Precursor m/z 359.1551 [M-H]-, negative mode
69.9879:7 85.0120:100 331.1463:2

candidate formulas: C18H24N4O2S (+1.1 ppm), C13H25ClN8S (+3.4 ppm), C15H22F2N4O4 (+4.1 ppm), C14H30ClFN2O3S (-7.2 ppm); 73 CHNOPSFCl formulas within 10 ppm
formula: C18H24N4O2S
precursor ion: C18H23N4O2S-
smiles: CCc1nnsc1C(=O)NCC(c1ccc(OC)cc1)N1CCCC1
instrument: Bruker timsTOF Pro 2
collision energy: 20 eV
ccs: 192.5
